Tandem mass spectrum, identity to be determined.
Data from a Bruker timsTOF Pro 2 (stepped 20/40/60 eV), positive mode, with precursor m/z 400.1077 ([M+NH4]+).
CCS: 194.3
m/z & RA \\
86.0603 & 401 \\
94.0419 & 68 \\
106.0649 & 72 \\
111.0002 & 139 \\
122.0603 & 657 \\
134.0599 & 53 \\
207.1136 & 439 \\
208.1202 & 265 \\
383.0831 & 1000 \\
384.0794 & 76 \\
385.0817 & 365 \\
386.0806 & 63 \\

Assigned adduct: [M+NH4]+. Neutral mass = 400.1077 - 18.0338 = 382.0739 Da.
10 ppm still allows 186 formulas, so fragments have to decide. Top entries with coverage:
C19H20Cl2O4 0.0 ppm, 98%
C16H8F2N8O2 +0.1 ppm, 98%
C17H19ClN2O4S -4.0 ppm, 98%
Candidates C17H19ClN2O4S and C19H20Cl2O4 share identical fragment coverage; final call C17H19ClN2O4S (-4.0 ppm, RDBE 9).
Working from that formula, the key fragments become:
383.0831 C17H20ClN2O4S+, loss of ammonia from the adduct (H3N)
207.1136 C11H15N2O2+, loss of C6H8ClNO2S
134.0599 C8H8NO+, loss of C9H15ClN2O3S
122.0603 C7H8NO+, loss of C10H15ClN2O3S
111.0002 C6H4Cl+, loss of C11H19N3O4S
106.0649 C7H8N+, loss of C10H15ClN2O4S
86.0603 C4H8NO+, loss of C13H15ClN2O3S
Assigned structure CCNC(=O)COc1ccc(N(C)S(=O)(=O)c2ccc(Cl)cc2)cc1; molecular formula C17H19ClN2O4S.
